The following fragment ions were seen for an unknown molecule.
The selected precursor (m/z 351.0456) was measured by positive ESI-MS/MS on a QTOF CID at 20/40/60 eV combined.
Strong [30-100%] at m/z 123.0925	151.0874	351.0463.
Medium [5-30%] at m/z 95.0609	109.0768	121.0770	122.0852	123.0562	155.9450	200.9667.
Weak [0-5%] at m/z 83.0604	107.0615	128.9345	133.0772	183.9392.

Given [M+H]+, one obtains M = 351.0456 - 1.0073 = 350.0383 Da.
The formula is C14H15BrN4O2 (+1.4 ppm, RDBE 9).
Subformula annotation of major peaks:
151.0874 C8H11N2O+, loss of C6H5BrN2O
123.0925 C7H11N2+, loss of C7H5BrN2O2
123.0562 C6H7N2O+, loss of C8H9BrN2O
122.0852 C7H10N2+, loss of C7H6BrN2O2
121.0770 C7H9N2+, loss of C7H7BrN2O2
109.0768 C6H9N2+, loss of C8H7BrN2O2
95.0609 C5H7N2+, loss of C9H9BrN2O2
Annotated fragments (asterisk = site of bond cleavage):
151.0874 *C1(c2nc(C)c[nH]2)CCOC1
Annotation: Cc1c[nH]c(C2(NC(=O)c3ccncc3Br)CCOC2)n1, C14H15BrN4O2
